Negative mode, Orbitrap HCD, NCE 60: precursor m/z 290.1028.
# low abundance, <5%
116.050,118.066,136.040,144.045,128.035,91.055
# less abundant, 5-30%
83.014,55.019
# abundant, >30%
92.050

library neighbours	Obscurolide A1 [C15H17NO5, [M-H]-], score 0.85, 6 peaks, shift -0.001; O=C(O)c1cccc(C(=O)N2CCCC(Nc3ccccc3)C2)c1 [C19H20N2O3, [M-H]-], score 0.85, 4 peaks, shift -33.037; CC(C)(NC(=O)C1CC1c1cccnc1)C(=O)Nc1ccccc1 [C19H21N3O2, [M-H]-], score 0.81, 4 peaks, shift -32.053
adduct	[M-H]-
formula	C15H17NO5
smiles	O=C1CC(Nc2ccc(C(=O)O)cc2)C(C(O)C=CC)O1
